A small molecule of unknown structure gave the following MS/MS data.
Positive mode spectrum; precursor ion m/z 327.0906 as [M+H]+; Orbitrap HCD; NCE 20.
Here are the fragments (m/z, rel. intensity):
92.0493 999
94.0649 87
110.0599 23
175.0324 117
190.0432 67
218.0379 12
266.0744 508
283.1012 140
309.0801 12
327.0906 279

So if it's [M+H]+, the molecule itself is 327.0906 - 1.0073 = 326.0833 Da.
Formula: C16H14N4O2S, -1.3 ppm, RDBE 12 (one of 40 candidates at 5 ppm).
Assign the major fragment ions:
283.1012 C15H15N4S+, loss of carbon dioxide (CO2)
190.0432 C9H8N3S+, loss of C7H7NO2
175.0324 C9H7N2S+, loss of C7H8N2O2
94.0649 C6H8N+, loss of C10H7N3O2S
92.0493 C6H6N+, loss of C10H9N3O2S
Rough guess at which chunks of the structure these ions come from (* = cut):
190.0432 *NCc1nccnc1-c1cccs1
175.0324 *Cc1nccnc1-c1cccs1
94.0649 *Cc1cccnc1
92.0493 *Cc1cccnc1
Everything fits O=C(NCc1nccnc1-c1cccs1)OCc1cccnc1, a C16H14N4O2S molecule.
